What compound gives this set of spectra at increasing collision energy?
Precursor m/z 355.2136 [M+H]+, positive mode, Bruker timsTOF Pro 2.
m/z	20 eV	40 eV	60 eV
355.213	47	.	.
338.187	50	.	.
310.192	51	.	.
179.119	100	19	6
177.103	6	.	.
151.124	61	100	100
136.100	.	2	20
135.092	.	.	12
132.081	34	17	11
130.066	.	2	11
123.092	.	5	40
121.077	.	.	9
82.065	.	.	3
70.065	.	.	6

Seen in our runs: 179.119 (C10H15N2O+) tops the low-energy scan, 151.124 (C9H15N2+) tops the high-energy scan.
Neutral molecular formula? C20H26N4O2
Structure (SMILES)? CCc1nn(C)c(CC)c1CC(=O)N1Cc2ccccc2CC1C(N)=O
